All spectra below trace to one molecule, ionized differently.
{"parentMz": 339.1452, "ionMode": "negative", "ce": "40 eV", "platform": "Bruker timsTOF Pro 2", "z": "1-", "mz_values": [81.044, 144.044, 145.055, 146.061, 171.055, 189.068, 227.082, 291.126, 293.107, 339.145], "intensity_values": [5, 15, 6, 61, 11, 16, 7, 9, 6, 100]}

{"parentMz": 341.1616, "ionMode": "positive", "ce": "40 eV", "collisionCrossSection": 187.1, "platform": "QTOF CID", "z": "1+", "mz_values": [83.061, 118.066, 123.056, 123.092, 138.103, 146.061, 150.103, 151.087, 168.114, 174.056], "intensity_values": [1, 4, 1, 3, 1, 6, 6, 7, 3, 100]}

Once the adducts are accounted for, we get 340.1525 from 339.1452 as [M-H]-; 340.1543 from 341.1616 as [M+H]+.
Which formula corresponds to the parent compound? C18H20N4O3. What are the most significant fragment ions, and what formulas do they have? from the [M+H]+ precursor, 174.056 C10H8NO2+, 151.087 C8H11N2O+, 150.103 C8H12N3+, 146.061 C9H8NO+, 118.066 C8H8N+. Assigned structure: Cn1ccnc1C1OCCC1NC(=O)c1ccc2c(c1)CCC(=O)N2.
